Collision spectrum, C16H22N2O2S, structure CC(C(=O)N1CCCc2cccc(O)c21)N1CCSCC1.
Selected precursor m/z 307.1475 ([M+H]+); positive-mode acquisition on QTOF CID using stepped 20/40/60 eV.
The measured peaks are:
strong (>30%): 130.069 [C6H12NS+]
medium (5-30%): 74.006 [C2H4NS+] 102.037 [C4H8NS+] 307.148 [C16H23N2O2S+]
CCS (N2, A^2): 169.3
